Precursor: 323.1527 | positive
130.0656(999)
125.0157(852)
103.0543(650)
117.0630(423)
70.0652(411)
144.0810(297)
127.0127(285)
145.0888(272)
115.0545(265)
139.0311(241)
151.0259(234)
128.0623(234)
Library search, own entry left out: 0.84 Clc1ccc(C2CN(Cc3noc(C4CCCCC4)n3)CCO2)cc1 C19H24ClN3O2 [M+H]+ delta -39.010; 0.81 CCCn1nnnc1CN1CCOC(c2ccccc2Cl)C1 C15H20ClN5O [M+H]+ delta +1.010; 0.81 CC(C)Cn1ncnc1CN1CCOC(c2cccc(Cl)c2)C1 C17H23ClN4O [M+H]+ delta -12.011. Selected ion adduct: [M+H]+. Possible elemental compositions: C13H24FN2O4P (-1.1 ppm), C17H23ClN2O2 (+1.9 ppm), C15H19F5N2 (-4.4 ppm), C13H21F3N4S (+4.7 ppm); 38 CHNOPSFCl formulas within 10 ppm. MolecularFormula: C17H23ClN2O2. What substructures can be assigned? amide; tertiary amine; benzene ring; morpholine; pyrrolidine; aryl chloride. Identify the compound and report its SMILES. CC(C(=O)N1CCCC1)N1CCOC(c2ccc(Cl)cc2)C1. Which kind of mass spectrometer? Bruker timsTOF Pro 2. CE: 60 eV. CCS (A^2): 180.4.
